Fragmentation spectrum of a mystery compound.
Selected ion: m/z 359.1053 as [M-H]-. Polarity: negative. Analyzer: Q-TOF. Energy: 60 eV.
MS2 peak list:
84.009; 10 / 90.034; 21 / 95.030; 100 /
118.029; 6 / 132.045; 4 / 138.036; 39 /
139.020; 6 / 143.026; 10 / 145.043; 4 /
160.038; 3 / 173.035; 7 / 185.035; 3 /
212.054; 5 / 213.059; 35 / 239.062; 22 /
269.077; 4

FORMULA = C18H17FN2O5
SMILES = c1cc(C(=O)Nc2cccc(C(=O)NCC(O)C(=O)OC)c2)ccc1F
NAME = methyl (2S)-3-{[3-(4-fluorobenzamido)phenyl]formamido}-2-hydroxypropanoate
